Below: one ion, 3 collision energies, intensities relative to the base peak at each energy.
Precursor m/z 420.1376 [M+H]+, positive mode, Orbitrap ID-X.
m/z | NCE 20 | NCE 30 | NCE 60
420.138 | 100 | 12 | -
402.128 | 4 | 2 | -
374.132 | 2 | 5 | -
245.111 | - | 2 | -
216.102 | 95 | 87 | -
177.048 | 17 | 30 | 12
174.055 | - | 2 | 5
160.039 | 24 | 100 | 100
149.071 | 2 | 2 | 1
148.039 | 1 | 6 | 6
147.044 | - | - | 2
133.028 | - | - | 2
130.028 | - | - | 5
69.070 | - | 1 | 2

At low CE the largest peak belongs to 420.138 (C23H22N3O3S+); by high CE, 160.039 (C9H6NO2+) is largest.
1. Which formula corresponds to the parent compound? C23H21N3O3S
2. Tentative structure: c1(-c2ccccc2)csc(NC(=O)C(CC(C)C)N2C(=O)c3ccccc3C2=O)n1
